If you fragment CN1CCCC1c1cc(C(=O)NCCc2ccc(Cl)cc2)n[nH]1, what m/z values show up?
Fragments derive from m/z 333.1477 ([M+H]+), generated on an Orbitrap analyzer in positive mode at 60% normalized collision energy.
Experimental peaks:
84.080/1.000 C5H10N+|165.066/0.576|91.054/0.175 C7H7+|147.055/0.142 C8H7N2O+|65.038/0.092 C5H5+|95.024/0.067 C4H3N2O+|139.031/0.064 C8H8Cl+|103.054/0.056 C8H7+|121.076/0.054 C7H9N2+|153.066/0.049|44.049/0.032 C2H6N+|196.108/0.027|82.065/0.026 C5H8N+|95.049/0.025|98.060/0.020
